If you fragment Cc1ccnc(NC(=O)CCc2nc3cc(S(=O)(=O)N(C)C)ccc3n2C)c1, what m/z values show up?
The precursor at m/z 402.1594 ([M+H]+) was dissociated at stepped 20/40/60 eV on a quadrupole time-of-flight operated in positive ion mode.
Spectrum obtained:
TALL | 294.0921 [C13H16N3O3S+]; 186.0791
MEDIUM | 402.1598 [C19H24N5O3S+]; 161.0716 [C9H9N2O+]; 145.0765 [C9H9N2+]
SHORT | 209.0385; 158.0845 [C10H10N2+]; 144.0688 [C9H8N2+]; 109.0765 [C6H9N2+]
CCS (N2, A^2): 196.2
